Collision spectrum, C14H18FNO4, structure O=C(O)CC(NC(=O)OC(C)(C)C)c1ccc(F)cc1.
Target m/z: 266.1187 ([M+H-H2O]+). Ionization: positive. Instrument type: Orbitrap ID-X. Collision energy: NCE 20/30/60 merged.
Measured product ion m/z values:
tall, > 30 %: 79.0539, 105.0695, 123.0800, 169.0315, 266.1207 | medium, 5–30 %: 95.0488, 103.0539
